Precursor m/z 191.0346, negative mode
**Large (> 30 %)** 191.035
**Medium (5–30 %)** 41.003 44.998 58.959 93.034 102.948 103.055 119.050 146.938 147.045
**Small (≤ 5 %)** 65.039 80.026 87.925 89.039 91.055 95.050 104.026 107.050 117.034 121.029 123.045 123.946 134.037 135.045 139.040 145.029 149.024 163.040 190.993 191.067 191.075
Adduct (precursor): [M-H]-. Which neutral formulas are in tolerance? C8H10F2OS (-0.9 ppm), C10H8O4 (-2.0 ppm), C5H9ClN4O2 (+2.5 ppm), C5H8F4O3 (+4.8 ppm). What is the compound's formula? C10H8O4. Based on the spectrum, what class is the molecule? Phenylpropanoids and polyketides > Coumarins and derivatives > Hydroxycoumarins. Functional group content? phenol; benzene ring. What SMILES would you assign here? Cc1cc(=O)oc2cc(O)c(O)cc12. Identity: 4-Methylesculetin. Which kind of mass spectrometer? Orbitrap ID-X. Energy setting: NCE 15/20/45/60 merged.
